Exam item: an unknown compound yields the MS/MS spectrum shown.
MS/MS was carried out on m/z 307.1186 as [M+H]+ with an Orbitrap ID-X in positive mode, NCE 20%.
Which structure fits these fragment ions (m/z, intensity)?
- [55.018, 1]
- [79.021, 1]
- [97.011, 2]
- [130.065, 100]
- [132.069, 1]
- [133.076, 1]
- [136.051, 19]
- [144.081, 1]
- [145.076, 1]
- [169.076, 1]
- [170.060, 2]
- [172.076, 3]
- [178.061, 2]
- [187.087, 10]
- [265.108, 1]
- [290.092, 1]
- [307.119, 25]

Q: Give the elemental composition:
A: C17H14N4O2
Q: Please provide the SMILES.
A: O=c1ccc(-c2noc(CCc3c[nH]c4ccccc34)n2)c[nH]1
Q: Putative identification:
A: 5-{5-[2-(1H-INDOL-3-YL)ETHYL]-1,2,4-OXADIAZOL-3-YL}-1,2-DIHYDROPYRIDIN-2-ONE
